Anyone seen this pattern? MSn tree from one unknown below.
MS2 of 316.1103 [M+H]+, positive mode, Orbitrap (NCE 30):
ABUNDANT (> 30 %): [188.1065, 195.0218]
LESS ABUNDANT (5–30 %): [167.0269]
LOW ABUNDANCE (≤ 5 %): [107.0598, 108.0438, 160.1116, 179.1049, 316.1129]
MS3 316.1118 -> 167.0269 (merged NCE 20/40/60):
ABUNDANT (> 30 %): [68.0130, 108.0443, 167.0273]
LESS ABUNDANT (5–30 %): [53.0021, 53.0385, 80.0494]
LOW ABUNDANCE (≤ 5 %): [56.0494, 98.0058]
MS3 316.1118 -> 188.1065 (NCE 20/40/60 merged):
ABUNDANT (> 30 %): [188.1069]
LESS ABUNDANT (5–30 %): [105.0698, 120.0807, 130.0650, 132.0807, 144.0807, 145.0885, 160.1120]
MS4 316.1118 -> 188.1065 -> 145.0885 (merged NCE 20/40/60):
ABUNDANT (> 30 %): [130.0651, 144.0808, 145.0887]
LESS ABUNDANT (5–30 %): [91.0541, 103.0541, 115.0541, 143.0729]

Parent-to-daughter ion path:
C16H18N3O2S+ -(C9H11NO)-> C7H7N2OS+
C16H18N3O2S+ -(C4H4N2OS)-> C12H14NO+ -(C2H3O)-> C10H11N+
formula	C16H17N3O2S
smiles	Cc1cccc(C)c1NC(=O)CC1CSc2nccc(=O)n21
